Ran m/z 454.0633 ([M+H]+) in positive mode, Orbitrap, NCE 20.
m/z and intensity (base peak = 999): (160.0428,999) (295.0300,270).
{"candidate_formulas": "C19H17ClFN3O5S (-0.3 ppm), C27H13ClFNO3 (-1.7 ppm), C19H15Cl2F2N5O2 (-2.3 ppm), C22H10F3N3O5 (-2.7 ppm), C16H18ClF2N3O6S (-2.8 ppm); 186 CHNOPSFCl formulas within 5 ppm", "formula": "C19H17ClFN3O5S", "fragments": "160.0428 C6H10NO2S+", "groups": "carboxylic acid, amide, lactam, thioether, benzene ring, aryl fluoride, aryl chloride", "name": "Flucloxacillin", "smiles": "Cc1onc(-c2c(F)cccc2Cl)c1C(=O)NC1C(=O)N2C1SC(C)(C)C2C(=O)O"}
